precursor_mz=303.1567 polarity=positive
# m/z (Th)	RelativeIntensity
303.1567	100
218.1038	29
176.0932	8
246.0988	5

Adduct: [M+H]+
Candidate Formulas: C14H18N6O2 (+1.0 ppm), C8H24Cl2N8 (-2.2 ppm), C13H22F4O3 (-3.6 ppm); 13 CHNOPSFCl formulas within 5 ppm
Formula: C14H18N6O2
Rdbe: 9
Smiles: Cn1ncc2c(N3CCOC(C(=O)NC4CC4)C3)ncnc21
Instrument: Orbitrap ID-X
Collision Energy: NCE 20%
